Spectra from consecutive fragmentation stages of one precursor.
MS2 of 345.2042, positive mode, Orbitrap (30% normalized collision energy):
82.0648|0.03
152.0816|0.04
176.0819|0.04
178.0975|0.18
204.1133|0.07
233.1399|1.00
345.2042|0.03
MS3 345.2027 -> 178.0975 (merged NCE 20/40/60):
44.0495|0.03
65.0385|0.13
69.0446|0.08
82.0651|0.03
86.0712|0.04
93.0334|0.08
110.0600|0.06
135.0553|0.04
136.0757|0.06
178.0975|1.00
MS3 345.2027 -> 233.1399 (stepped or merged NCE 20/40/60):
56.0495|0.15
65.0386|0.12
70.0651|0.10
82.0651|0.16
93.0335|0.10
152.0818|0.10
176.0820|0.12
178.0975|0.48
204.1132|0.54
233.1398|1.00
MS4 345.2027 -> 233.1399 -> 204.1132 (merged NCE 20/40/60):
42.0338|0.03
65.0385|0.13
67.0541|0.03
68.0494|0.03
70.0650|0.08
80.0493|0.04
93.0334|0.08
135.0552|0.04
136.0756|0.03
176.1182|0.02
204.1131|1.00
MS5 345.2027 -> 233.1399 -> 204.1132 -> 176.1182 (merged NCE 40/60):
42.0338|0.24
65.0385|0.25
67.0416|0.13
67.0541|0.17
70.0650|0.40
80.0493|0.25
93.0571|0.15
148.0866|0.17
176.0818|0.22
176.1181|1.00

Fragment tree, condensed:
C17H25N6O2+ -(C8H13N3O)-> C9H12N3O+
C17H25N6O2+ -(C5H8N2O)-> C12H17N4O+ -(CH3N)-> C11H14N3O+ -(CO)-> C10H14N3+
- Ion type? [M+H]+
- From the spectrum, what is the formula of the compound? C17H24N6O2
- Structure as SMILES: CC(C)c1noc(CN2CCN(c3nc(C4CC4)cc(=O)[nH]3)CC2)n1
